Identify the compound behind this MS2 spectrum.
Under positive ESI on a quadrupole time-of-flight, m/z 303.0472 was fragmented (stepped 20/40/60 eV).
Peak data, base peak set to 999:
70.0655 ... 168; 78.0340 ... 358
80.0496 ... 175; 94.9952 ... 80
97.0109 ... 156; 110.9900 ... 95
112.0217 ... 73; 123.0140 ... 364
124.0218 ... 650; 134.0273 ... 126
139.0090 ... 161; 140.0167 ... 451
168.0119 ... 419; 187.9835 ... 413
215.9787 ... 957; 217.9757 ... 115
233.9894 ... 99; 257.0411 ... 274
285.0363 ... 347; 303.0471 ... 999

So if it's [M+H]+, the molecule itself is 303.0472 - 1.0073 = 302.0399 Da.
Accurate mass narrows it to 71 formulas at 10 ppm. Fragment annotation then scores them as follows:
C9H8F2N6O2S +0.6 ppm, 98%
C11H14N2O4S2 +1.4 ppm, 98%
C11H12ClFN4OS -1.7 ppm, 76%
C12H7FN6OS +4.4 ppm, 93%
C8H12F2N2O6S +5.0 ppm, 90%
Equal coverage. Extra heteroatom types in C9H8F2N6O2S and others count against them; C11H14N2O4S2 stands (+1.4 ppm, RDBE 6).
Consistent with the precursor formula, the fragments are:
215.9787 C7H6NO3S2+, loss of C4H9NO
187.9835 C6H6NO2S2+, loss of C5H9NO2
168.0119 C7H6NO2S+, loss of C4H9NO2S
140.0167 C6H6NOS+, loss of C5H9NO3S
124.0218 C6H6NS+, loss of C5H9NO4S
The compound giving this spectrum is 2-{[5-(pyrrolidine-1-sulfonyl)pyridin-2-yl]sulfanyl}acetic acid, C11H14N2O4S2, SMILES O=C(O)CSc1ccc(S(=O)(=O)N2CCCC2)cn1.
